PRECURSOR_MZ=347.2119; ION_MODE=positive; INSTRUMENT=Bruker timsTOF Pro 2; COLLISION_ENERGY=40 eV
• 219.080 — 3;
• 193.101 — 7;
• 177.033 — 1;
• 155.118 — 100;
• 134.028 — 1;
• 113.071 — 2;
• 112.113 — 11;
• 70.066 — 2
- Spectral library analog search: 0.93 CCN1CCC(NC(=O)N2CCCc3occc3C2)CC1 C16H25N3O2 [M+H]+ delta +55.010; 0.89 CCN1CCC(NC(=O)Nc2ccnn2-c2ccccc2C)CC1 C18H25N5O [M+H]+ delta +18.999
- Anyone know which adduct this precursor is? [M+H]+
- Theoretical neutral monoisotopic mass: 346.2039
- Chemical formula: C15H30N4O3S
- Do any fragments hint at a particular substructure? 70.066 = pyrrolinium (proline/pyrrolidine immonium)
- Give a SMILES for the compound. CC(C)NS(=O)(=O)C1CCN(C(=O)NC2CCC(N(C)C)C2)C1
- Proposed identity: N-[3-(dimethylamino)cyclopentyl]-3-[(propan-2-yl)sulfamoyl]pyrrolidine-1-carboxamide
